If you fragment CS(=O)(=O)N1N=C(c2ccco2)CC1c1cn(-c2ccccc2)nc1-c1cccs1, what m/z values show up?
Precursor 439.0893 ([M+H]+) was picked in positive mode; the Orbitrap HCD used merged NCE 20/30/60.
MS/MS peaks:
81.0333 0.06
95.0490 0.06
104.0493 0.19
135.0550 0.05
196.0756 0.21
213.0345 0.05
227.0636 0.20
238.0320 0.05
239.0401 0.12
269.1073 0.05
271.1229 0.05
283.0995 0.17
288.0723 0.05
297.1025 0.06
299.1181 0.97
303.0953 0.10
315.0717 0.05
331.0900 0.48
360.1034 1.00
439.0883 0.86
